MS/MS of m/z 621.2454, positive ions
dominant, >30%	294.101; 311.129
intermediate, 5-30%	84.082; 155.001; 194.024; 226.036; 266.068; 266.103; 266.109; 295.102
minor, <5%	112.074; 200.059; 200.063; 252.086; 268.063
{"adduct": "[2M+H]+", "formula": "C14H19ClN4O2", "fragments": "294.101 C14H17ClN3O2+; 155.001 C6H4ClN2O+; 112.074 C6H10NO+; 84.082 C5H10N+", "diagnostic_ions": "84.082 = tetrahydropyridinium (piperidine type)", "rdbe": "7", "smiles": "c1(C(=O)N(C)C)cnc(NC2CCC(=O)NC2C)c(Cl)c1", "instrument": "Bruker timsTOF Pro 2", "collision_energy": "60 eV", "ccs": "231.7"}
